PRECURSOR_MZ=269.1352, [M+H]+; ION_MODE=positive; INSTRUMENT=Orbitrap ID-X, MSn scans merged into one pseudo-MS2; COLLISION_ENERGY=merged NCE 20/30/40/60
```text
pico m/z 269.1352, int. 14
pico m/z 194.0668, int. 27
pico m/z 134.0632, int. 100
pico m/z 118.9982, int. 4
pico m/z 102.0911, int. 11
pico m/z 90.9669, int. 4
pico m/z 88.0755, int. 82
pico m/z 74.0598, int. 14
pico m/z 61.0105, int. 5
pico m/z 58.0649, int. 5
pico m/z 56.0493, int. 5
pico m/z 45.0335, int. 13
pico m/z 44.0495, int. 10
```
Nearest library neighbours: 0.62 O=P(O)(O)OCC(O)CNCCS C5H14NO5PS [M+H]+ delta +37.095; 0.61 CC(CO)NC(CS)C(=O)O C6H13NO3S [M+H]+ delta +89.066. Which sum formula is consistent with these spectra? C10H24N2O2S2. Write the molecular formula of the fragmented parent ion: C10H25N2O2S2+. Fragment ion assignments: 194.0668 C7H16NOS2+; 134.0632 C5H12NOS+; 102.0911 C5H12NO+; 88.0755 C4H10NO+; 74.0598 C3H8NO+; 58.0649 C3H8N+; 45.0335 C2H5O+; 44.0495 C2H6N+. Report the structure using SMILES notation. CN(CCO)CCSSCCN(C)CCO.
